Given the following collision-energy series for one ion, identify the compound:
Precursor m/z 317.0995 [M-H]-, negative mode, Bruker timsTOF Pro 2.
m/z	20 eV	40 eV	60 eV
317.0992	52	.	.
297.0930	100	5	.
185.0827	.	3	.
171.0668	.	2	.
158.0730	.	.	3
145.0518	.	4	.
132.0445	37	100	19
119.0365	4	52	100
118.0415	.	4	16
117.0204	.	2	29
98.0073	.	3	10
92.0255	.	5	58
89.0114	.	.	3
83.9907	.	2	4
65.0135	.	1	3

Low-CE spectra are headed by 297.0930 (C14H13N6S-); high-CE spectra are headed by 119.0365 (C5H3N4-).
{"fragments": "297.0930 C14H13N6S-; 132.0445 C6H4N4-; 119.0365 C5H3N4-; 118.0415 C6H4N3-; 117.0204 C5HN4-; 92.0255 C4H2N3-", "formula": "C14H15FN6S", "smiles": "N#Cc1cnc(NCC2CC(F)CN2Cc2nccs2)cn1"}
